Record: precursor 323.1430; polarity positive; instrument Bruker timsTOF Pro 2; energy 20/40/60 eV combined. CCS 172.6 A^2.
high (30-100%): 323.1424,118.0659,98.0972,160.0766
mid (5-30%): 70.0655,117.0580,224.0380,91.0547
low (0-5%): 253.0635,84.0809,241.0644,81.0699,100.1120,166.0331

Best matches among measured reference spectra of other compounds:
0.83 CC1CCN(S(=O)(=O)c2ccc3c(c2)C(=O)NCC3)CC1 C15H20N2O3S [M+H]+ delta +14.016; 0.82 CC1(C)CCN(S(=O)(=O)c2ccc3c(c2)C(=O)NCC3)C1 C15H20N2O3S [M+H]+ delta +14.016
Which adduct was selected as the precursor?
[M+H]+
Neutral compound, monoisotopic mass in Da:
322.1351
Identify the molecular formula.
C16H22N2O3S
Fragmentation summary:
160.0766 C10H10NO+, 118.0659 C8H8N+, 117.0580 C8H7N+, 98.0972 C6H12N+, 70.0655 C4H8N+
Precursor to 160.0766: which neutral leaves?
C6H13NO2S
Library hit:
1-[6-(azepane-1-sulfonyl)-2,3-dihydro-1H-indol-1-yl]ethan-1-one
2D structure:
CC(=O)N1CCc2ccc(S(=O)(=O)N3CCCCCC3)cc21
